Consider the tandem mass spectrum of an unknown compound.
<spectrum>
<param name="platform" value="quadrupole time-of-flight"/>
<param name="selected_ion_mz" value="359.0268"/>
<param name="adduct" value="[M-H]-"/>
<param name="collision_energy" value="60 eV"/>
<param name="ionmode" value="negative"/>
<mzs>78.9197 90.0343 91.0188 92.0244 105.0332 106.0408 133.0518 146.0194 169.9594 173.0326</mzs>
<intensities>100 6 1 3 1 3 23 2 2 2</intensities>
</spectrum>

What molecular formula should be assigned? C14H13BrN6O. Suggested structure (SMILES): Cn1ncc2c(NCC(=O)Nc3ccccc3Br)ncnc21.
